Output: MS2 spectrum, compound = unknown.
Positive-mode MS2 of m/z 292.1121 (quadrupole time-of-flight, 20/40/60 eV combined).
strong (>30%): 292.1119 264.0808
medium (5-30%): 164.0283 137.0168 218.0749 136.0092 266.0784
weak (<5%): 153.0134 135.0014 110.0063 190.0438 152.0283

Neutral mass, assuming [M+H]+: 292.1121 - 1.0073 = 291.1048 Da.
The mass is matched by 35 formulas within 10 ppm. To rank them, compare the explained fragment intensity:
C14H17N3O2S +2.3 ppm, 93%
C13H19ClFNO3 +3.7 ppm, 90%
C12H19FNO4P +4.3 ppm, 90%
Tie-break: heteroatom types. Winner C14H17N3O2S (+2.3 ppm, RDBE 8); runner-up C13H19ClFNO3 needs more element kinds.
Taking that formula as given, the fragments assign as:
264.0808 C12H14N3O2S+, loss of ethylene (C2H4)
218.0749 C11H12N3S+, loss of C3H6O2 (methyl acetate or propionic acid)
164.0283 C7H6N3S+, loss of C7H12O2
137.0168 C6H5N2S+, loss of C8H13NO2
136.0092 C6H4N2S+, loss of C8H14NO2
Matched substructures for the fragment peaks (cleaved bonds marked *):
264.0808 *OC(=O)C1CCCN(c2ncnc3sccc23)C1
218.0749 *C1CCCN(c2ncnc3sccc23)C1
137.0168 *c1ncnc2sccc12
136.0092 *c1ncnc2sccc12
This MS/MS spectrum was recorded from CCOC(=O)C1CCCN(c2ncnc3sccc23)C1, which has the formula C14H17N3O2S.
